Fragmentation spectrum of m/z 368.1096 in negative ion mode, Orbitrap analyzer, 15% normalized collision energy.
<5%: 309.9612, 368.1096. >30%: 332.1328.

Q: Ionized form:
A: [M+Cl]-
Q: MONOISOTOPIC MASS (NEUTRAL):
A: 333.1401
Q: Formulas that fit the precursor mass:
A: C16H17F2N5O (+0.2 ppm), C13H24ClN5OS (+3.6 ppm), C15H21F2NO5 (+4.3 ppm); 24 CHNOPSFCl formulas within 5 ppm
Q: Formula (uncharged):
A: C16H17F2N5O
Q: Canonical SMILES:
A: Cc1ccc(N2CCN(C(=O)Nc3cc(F)cc(F)c3)CC2)nn1
